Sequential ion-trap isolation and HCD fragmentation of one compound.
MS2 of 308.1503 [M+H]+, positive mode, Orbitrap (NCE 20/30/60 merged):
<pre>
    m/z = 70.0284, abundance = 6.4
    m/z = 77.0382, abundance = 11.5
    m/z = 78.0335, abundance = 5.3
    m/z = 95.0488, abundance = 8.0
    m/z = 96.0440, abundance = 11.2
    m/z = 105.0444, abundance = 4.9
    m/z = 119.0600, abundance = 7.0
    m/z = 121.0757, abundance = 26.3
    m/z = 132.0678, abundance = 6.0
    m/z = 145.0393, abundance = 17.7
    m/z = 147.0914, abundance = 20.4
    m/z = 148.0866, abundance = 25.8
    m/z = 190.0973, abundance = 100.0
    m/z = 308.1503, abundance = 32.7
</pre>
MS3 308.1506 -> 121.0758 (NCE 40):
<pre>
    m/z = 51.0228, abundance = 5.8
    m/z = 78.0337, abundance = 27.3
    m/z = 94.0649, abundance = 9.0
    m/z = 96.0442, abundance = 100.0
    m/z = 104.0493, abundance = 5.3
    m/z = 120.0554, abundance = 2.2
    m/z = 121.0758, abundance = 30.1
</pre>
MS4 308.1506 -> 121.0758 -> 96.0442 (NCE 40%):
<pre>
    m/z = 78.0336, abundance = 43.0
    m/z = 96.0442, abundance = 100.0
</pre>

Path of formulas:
C17H18N5O+ -(C10H9N3O)-> C7H9N2+
FORMULA	C17H17N5O
SMILES	c1ccc(-c2noc(N3CCN(c4ccccn4)CC3)n2)cc1
NAME	1-(3-PHENYL-1,2,4-OXADIAZOL-5-YL)-4-(PYRIDIN-2-YL)PIPERAZINE
